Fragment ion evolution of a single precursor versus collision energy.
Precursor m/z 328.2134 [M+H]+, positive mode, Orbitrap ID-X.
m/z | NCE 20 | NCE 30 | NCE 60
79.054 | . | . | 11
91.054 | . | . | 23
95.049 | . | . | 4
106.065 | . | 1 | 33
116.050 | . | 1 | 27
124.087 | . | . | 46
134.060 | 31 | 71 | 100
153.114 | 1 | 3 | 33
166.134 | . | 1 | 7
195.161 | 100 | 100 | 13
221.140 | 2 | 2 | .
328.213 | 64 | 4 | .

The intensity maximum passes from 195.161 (C10H19N4+) at low energy to 134.060 (C8H8NO+) at high energy.
FORMULA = C18H25N5O
SMILES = CNc1ccccc1C(=O)N1CCCC(c2nncn2C(C)C)C1
